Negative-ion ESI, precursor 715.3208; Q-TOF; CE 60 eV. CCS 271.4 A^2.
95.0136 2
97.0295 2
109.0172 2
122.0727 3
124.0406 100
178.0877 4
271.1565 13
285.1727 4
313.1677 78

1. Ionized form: [2M-H]-
2. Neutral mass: 358.1641
3. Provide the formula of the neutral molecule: C18H22N4O4
4. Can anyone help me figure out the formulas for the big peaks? 313.1677 C17H21N4O2-; 285.1727 C16H21N4O-; 271.1565 C15H19N4O-; 178.0877 C10H12NO2-; 124.0406 C6H6NO2-
5. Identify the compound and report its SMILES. C1CN(c2cc(C)nc(C)n2)CCC1N(C)C(=O)c1ccc(C(=O)O)o1
